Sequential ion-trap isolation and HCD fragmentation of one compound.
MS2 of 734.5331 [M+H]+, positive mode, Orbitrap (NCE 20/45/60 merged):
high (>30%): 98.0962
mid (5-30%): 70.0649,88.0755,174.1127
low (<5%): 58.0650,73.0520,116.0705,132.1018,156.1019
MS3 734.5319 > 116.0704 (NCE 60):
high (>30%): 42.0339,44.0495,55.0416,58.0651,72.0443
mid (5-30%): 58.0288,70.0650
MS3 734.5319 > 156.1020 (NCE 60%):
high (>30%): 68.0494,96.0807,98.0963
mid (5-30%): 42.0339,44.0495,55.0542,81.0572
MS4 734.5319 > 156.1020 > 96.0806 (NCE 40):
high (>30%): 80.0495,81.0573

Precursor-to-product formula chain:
C41H72N3O8+ -(C36H62N2O6)-> C5H10NO2+
C41H72N3O8+ -(C33H58N2O6)-> C8H14NO2+ -(C2H4O2)-> C6H10N+
FORMULA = C41H71N3O8
SMILES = CCC1OC(=O)CC(O)C(C)C(OC2OC(C)C(O)C(N(C)C)C2O)C(CCN2CCCCC2)CC(C)C(=O)C=CC(C)=CC1CN1CCCCC1
NAME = Tildipirosin
